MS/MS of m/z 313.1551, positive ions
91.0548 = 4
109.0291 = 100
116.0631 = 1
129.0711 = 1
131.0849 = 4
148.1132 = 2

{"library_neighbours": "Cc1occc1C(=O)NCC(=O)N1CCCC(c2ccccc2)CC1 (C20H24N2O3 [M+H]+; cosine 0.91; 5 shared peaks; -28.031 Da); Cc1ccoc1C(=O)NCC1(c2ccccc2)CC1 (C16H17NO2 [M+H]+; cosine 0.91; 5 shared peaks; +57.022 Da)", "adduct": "[M+H]+", "neutral_mass": "312.1474", "formula": "C18H20N2O3", "smiles": "Cc1occc1C(=O)NCC(=O)N1Cc2ccccc2CC1C", "instrument": "Bruker timsTOF Pro 2", "collision_energy": "60 eV", "ccs": "177.4"}
